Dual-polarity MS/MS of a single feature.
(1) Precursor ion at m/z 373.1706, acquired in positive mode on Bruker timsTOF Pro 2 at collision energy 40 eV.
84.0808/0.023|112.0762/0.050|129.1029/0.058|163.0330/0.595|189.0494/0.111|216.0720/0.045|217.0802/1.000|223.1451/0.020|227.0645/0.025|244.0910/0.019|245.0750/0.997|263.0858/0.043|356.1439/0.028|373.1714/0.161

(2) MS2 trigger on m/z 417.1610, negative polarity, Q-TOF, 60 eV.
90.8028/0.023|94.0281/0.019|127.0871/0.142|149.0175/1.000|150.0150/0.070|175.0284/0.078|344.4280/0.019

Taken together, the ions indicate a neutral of 372.1633 from 373.1706 as [M+H]+, 372.1628 from 417.1610 as [M+HCOO]-.
Formula: C19H24N4O2S
Fragments: from the [M+HCOO]- precursor, 149.0175 C7H5N2S-; 127.0871 C6H11N2O-
Smiles: NC(=O)C1CCCN(C(=O)C2CCN(c3nc4ccccc4s3)CC2)C1
Name: 1-[1-(1,3-benzothiazol-2-yl)piperidine-4-carbonyl]piperidine-3-carboxamide
